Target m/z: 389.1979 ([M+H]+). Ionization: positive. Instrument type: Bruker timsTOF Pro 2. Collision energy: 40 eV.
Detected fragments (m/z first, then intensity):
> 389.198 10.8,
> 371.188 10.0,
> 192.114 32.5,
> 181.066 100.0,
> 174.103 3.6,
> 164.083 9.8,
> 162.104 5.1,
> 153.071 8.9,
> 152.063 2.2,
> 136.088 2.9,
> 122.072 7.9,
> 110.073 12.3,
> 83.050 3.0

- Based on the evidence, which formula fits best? C23H24N4O2
- Write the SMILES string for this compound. Cc1nccc(NC2COCCC2NC(=O)c2ccc(-c3ccccc3)cc2)n1
